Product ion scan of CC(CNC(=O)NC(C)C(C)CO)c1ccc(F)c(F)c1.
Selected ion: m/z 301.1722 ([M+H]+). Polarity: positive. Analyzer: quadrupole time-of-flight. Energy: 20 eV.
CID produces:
<87.081, 2>|<104.108, 100>|<155.067, 10>|<172.094, 16>|<215.100, 9>|<283.163, 9>|<301.173, 20>
